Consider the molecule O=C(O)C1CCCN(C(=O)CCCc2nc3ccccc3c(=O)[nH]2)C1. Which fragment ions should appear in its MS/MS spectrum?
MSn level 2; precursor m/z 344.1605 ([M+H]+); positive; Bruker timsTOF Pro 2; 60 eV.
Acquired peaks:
High (30-100%) at m/z 187.088.
Mid (5-30%) at m/z 84.082, 92.050, 112.076, 120.045, 144.046, 146.061, 161.072, 170.061, 173.072.
Low (0-5%) at m/z 115.055, 129.045, 130.029, 130.066, 132.046, 142.066, 144.081, 145.042, 155.061, 169.077.
Collision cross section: 178.1
